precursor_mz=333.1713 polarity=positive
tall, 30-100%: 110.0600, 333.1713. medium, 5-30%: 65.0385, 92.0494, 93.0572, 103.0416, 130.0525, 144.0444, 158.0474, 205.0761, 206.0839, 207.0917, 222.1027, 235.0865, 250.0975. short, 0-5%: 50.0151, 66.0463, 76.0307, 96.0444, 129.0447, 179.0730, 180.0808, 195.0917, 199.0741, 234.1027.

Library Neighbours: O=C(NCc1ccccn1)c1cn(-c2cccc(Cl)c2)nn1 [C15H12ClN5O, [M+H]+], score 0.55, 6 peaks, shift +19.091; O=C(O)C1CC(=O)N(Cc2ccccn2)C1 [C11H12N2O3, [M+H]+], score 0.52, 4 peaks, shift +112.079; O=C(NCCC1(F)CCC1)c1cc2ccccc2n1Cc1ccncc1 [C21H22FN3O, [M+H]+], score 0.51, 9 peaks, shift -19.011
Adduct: [M+H]+
Neutral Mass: 332.1637
Candidate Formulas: C12H22ClFN8 (+0.1 ppm), C9H25FN6O4S (-0.5 ppm), C20H20N4O (+0.9 ppm), C17H21FN4O2 (-2.5 ppm), C9H23ClF2N8O (-3.4 ppm); 23 CHNOPSFCl formulas within 5 ppm
Formula: C20H20N4O
Precursor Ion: C20H21N4O+
Fragments: 235.0865 C15H11N2O+; 222.1027 C14H12N3+; 207.0917 C14H11N2+; 206.0839 C14H10N2+; 205.0761 C14H9N2+; 110.0600 C6H8NO+; 93.0572 C6H7N+; 92.0494 C6H6N+
Smiles: c1(-c2cc3ccccc3n2Cc2ccccn2)nnc(CCCC)o1
Instrument: Orbitrap ID-X, MSn scans merged into one pseudo-MS2
Collision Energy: merged NCE 20/40/45/60
